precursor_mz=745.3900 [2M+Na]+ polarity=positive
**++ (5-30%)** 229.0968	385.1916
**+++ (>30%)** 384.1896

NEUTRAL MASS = 361.2002
FORMULA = C19H27N3O4
PRECURSOR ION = C38H54N6NaO8+
FRAGMENTS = 384.1896 C19H27N3NaO4+, 229.0968 C13H13N2O2+
GROUPS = ester, methoxy, urea, pyridine
SMILES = C(=O)(NCc1ccc(C(=O)OC)c(C2CC2)n1)NC1CCCCC1OC
INSTRUMENT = Bruker timsTOF Pro 2
COLLISION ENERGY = 40 eV
CCS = 272.2
